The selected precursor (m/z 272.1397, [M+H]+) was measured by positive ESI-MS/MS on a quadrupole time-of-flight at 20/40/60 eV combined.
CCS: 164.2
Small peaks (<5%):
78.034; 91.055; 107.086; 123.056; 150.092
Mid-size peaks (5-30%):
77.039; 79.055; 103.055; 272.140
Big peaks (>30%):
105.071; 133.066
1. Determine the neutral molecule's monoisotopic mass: 271.1321
2. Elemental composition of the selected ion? C15H18N3O2+
3. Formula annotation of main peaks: 133.066 C9H9O+; 105.071 C8H9+; 77.039 C6H5+
4. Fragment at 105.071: C8H9+
5. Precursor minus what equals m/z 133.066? C6H9N3O
6. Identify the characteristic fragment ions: 77.039 = phenyl
7. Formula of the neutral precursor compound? C15H17N3O2
8. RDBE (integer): 9
9. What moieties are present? amide, benzene ring
10. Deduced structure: Cc1cc(C)cc(C(=O)NC(c2ncon2)C2CC2)c1
